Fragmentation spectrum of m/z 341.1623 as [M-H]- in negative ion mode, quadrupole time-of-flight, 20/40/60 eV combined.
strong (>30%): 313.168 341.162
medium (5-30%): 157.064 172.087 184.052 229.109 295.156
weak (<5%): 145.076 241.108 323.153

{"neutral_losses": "H2O (water) to 323.153, CO (carbon monoxide) to 313.168", "formula": "C18H22N4O3", "smiles": "Cn1ncc(NC(=O)CN2CCCCC(O)C2=O)c1-c1ccccc1", "name": "2-(3-hydroxy-2-oxoazepan-1-yl)-N-(1-methyl-5-phenyl-1H-pyrazol-4-yl)acetamide"}
